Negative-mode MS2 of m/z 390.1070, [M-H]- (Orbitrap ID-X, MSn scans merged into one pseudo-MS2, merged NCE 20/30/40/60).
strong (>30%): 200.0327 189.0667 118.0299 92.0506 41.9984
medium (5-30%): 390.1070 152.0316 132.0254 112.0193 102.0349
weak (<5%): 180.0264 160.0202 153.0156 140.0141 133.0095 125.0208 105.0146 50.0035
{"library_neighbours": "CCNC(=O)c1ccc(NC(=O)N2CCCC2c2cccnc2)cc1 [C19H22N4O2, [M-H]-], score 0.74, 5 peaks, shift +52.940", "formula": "C19H16F3N3O3", "fragments": "200.0327 C9H5F3NO-; 189.0667 C10H9N2O2-; 92.0506 C6H6N-", "diagnostic_ions": "41.9984 = cyanate", "smiles": "CCNC(=O)c1ccc(NC(=O)c2cc3c(C(F)(F)F)cc(C)nc3o2)cc1"}
